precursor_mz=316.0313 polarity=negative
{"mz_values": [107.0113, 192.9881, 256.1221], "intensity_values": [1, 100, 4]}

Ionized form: [M-H]-
Provide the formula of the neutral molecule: C15H12ClN3OS
Proposed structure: C(=O)(Nc1cnn(C)c1)c1ccc(-c2ccc(Cl)cc2)s1
What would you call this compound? 5-(4-chlorophenyl)-N-(1-methyl-1H-pyrazol-4-yl)thiophene-2-carboxamide
Instrument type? Bruker timsTOF Pro 2
Which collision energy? 40 eV
Collision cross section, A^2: 190.3
